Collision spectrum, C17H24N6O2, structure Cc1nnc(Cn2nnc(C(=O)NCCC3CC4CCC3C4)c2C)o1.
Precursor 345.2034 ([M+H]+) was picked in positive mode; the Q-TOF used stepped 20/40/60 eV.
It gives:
[81.0450, 7%], [81.0702, 21%], [85.0399, 14%], [95.0860, 9%], [98.0479, 8%], [109.0404, 100%], [123.1175, 8%], [140.0827, 15%], [248.1763, 7%], [276.1712, 59%], [317.1976, 22%], [345.2036, 21%]
